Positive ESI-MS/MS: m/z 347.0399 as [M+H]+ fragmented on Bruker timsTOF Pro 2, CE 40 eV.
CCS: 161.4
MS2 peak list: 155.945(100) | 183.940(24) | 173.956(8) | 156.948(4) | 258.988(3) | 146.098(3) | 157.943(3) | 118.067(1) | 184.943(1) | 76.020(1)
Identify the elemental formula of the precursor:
C16H16BrN2O2+
Assign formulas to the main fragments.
258.988 C12H8BrN2+; 183.940 C6H3BrNO+; 155.945 C5H3BrN+
Composition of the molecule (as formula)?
C16H15BrN2O2
Canonical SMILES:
O=C(c1ncccc1Br)N(c1ccccc1)C1CCOC1
Which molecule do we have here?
3-bromo-N-(oxolan-3-yl)-N-phenylpyridine-2-carboxamide
